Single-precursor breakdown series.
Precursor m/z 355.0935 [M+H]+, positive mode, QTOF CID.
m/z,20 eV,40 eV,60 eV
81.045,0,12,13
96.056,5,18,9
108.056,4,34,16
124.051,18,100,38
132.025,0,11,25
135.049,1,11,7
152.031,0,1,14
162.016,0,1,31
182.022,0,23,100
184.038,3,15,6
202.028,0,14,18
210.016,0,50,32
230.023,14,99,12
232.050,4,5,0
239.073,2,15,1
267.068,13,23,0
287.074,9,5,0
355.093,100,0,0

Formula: C14H10F4N6O
Name: 1-(4-fluorophenyl)-N-(1-methyl-1H-pyrazol-4-yl)-5-(trifluoromethyl)-1H-1,2,3-triazole-4-carboxamide
Smiles: Cn1cc(NC(=O)c2nnn(-c3ccc(F)cc3)c2C(F)(F)F)cn1
